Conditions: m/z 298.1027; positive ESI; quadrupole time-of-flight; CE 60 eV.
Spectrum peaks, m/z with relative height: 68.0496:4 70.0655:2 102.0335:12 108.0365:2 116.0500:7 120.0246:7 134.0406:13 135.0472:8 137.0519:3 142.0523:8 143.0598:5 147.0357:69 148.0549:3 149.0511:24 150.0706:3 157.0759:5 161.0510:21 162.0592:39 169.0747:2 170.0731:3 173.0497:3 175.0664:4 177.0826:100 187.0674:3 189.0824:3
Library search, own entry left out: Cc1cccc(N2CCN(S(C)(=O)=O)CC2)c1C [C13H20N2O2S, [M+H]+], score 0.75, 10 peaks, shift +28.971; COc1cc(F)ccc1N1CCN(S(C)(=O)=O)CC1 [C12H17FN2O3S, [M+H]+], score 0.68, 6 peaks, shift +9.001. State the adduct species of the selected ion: [M+H]+. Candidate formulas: C13H16FN3O2S (+2.3 ppm), C16H15N3OS (+6.2 ppm), C10H20NO7P (-7.8 ppm), C14H17FNO3P (+8.1 ppm), C10H20FN3O2S2 (-9.0 ppm); 34 CHNOPSFCl formulas within 10 ppm. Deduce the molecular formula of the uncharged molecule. C13H16FN3O2S. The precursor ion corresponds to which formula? C13H17FN3O2S+. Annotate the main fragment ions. 177.0826 C10H10FN2+; 162.0592 C6H12NO2S+; 147.0357 C8H4FN2+. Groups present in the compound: aniline nitrogen, nitrile, sulfonamide, benzene ring, aryl fluoride. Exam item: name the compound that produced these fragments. 3-fluoro-4-(4-methanesulfonyl-1,4-diazepan-1-yl)benzonitrile. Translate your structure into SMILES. CS(=O)(=O)N1CCCN(c2ccc(C#N)cc2F)CC1.
